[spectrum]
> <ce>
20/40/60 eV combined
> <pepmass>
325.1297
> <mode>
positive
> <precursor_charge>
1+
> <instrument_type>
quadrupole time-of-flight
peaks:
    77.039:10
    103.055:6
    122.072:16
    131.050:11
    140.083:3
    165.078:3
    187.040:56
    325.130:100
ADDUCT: [M+H]+
NEUTRAL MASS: 324.1222
FORMULA: C17H16N4O3
DIAGNOSTIC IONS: 77.039 = phenyl
GROUPS: amide, benzene ring, furan
SMILES: O=C(NC1CCc2ncnn2C1)c1ccc(Oc2ccccc2)o1
